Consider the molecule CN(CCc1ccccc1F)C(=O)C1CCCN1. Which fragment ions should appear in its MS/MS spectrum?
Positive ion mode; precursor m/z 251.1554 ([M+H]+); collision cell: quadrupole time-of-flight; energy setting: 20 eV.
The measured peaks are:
low (below 5%) | 182.099 [C10H13FNO+]
mid (5-30%) | 123.061 [C8H8F+]
high (above 30% of base peak) | 70.065 [C4H8N+]	154.103 [C9H13FN+]	251.156 [C14H20FN2O+]
